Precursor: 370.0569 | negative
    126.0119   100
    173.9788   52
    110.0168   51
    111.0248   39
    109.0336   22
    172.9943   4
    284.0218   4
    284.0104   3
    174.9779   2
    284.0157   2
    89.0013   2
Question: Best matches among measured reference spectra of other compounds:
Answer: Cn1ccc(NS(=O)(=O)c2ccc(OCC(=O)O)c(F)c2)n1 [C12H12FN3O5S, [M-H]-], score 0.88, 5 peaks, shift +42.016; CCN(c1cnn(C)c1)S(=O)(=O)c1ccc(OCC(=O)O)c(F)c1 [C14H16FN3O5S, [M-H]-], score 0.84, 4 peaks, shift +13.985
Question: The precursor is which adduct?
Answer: [M-H]-
Question: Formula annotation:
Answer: C16H15F2NO5S
Question: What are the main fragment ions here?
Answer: 284.0218 C12H8F2NO3S-, 173.9788 C6H3FO3S-, 111.0248 C6H4FO-
Question: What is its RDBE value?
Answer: 9
Question: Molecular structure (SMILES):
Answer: O=C(O)CCCOc1ccc(S(=O)(=O)Nc2ccccc2F)cc1F
Question: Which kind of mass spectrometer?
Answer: Bruker timsTOF Pro 2
Question: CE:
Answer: 40 eV
Question: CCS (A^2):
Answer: 250.2
